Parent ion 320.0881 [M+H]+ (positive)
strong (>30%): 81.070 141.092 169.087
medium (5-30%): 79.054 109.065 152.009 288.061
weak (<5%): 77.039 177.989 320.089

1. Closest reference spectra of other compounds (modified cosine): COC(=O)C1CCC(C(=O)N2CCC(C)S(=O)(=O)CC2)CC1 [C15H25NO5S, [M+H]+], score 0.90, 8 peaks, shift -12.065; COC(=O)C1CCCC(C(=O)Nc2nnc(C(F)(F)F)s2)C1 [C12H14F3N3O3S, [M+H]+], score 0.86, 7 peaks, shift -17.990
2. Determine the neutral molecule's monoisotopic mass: 319.0802
3. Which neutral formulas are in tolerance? C12H15F2N3O3S (+1.9 ppm), C7H19ClFN7S2 (-2.4 ppm), C7H16ClF2N7OS (+4.6 ppm), C9H14ClF4N5O (-4.6 ppm), C8H22N3O4PS2 (+5.9 ppm); 66 CHNOPSFCl formulas within 10 ppm
4. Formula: C12H15F2N3O3S
5. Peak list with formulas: 288.061 C11H12F2N3O2S+; 177.989 C4H2F2N3OS+; 169.087 C9H13O3+; 141.092 C8H13O2+; 109.065 C7H9O+; 81.070 C6H9+; 79.054 C6H7+
6. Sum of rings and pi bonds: 6
7. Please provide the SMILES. COC(=O)C1CCCC(C(=O)Nc2nnc(C(F)F)s2)C1
8. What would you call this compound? methyl 3-{[5-(difluoromethyl)-1,3,4-thiadiazol-2-yl]carbamoyl}cyclohexane-1-carboxylate
9. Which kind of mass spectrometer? Bruker timsTOF Pro 2
10. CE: 20/40/60 eV combined
11. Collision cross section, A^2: 166.0
